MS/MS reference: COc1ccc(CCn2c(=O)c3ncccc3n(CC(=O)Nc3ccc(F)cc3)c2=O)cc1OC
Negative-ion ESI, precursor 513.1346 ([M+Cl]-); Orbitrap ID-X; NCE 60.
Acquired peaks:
mass;Rel. Int.;Ion
110.040;14;C6H5FN-
133.040;16;
146.035;7;
148.051;9;
162.030;100;
176.046;6;
201.017;11;
202.025;11;
215.032;15;
216.040;15;
326.113;35;C17H16N3O4-
366.108;18;C19H16N3O5-
